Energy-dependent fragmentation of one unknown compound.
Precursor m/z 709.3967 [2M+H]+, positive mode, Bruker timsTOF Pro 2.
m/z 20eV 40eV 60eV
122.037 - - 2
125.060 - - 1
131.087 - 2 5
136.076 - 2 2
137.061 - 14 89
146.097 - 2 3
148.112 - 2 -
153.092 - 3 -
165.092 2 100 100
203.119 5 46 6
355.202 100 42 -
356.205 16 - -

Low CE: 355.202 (C21H27N2O3+) most intense. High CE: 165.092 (C10H13O2+) most intense.
FORMULA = C21H26N2O3
SMILES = CCOc1ccc(CNC(=O)NC2Cc3ccccc3C2C)cc1OC
